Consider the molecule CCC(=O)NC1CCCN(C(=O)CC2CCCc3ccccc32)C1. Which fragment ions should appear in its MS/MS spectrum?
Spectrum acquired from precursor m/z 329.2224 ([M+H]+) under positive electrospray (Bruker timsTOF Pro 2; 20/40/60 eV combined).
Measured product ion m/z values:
mass	norm. int.	label
84.081	0.50	C5H10N+
91.055	0.19	C7H7+
131.087	0.82	C10H11+
157.134	1.00	C8H17N2O+
273.197	0.16	C17H25N2O+
329.223	0.59	C20H29N2O2+
